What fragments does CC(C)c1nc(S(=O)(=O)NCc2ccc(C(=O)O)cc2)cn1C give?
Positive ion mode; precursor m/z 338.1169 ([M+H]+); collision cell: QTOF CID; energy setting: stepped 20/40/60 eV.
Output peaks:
STRONG (>30%):
107.050 [C7H7O+], 135.045 [C8H7O2+], 338.118 [C15H20N3O4S+]
MEDIUM (5-30%):
77.040 [C6H5+], 134.061 [C8H8NO+], 187.054
WEAK (<5%):
79.055 [C6H7+], 84.082, 89.039 [C7H5+], 123.092 [C7H11N2+], 243.113, 257.129, 258.137, 259.145, 274.156
